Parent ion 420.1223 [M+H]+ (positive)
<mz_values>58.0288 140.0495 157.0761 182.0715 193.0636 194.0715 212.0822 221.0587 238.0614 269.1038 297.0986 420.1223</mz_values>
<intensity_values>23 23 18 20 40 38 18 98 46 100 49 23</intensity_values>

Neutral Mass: 419.1149
Candidate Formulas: C22H18ClN5O2 (+0.3 ppm), C12H15F6N7O3 (+2.3 ppm), C12H24ClF2N7OS2 (+2.4 ppm), C17H18ClF4N5O (+3.4 ppm), C24H18FNO5 (-4.5 ppm); 97 CHNOPSFCl formulas within 5 ppm
Formula: C22H18ClN5O2
Smiles: CNC(=O)c1ccc(-c2cnc3cnc(C(=O)N(C)c4ccc(Cl)cc4)cn23)cc1
Instrument: Orbitrap ID-X, MSn scans merged into one pseudo-MS2
Collision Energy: NCE 20/40/45/60 merged
